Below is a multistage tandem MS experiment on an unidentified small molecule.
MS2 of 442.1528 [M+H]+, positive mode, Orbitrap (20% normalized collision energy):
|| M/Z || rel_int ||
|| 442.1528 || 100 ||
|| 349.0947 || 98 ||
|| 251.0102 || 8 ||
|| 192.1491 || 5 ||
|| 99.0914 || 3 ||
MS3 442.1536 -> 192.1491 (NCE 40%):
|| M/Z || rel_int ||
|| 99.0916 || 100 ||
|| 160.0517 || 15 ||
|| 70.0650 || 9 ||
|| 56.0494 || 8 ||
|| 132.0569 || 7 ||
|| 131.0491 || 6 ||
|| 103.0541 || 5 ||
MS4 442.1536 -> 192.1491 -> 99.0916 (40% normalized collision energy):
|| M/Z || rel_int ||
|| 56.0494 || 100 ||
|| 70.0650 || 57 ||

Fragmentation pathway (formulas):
C23H25ClN3O4+ -(C12H7ClO4)-> C11H18N3+ -(C6H7N)-> C5H11N2+
State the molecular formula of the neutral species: C23H24ClN3O4. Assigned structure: Cc1c(CC(=O)N2CCN(CCc3ccccn3)CC2)c(=O)oc2cc(O)c(Cl)cc12.
